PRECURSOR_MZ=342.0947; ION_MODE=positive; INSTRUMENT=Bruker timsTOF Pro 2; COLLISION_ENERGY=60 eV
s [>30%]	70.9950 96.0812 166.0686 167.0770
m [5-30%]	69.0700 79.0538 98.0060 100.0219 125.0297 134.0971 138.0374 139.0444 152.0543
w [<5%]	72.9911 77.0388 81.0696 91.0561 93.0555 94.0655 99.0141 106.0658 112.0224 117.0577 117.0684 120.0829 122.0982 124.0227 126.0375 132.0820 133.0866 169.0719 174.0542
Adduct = [M+H]+
Formula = C14H19N3O3S2
Groups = thiazole
Smiles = Cc1noc(C(C)S(=O)(=O)Cc2csc(C3CCCC3)n2)n1
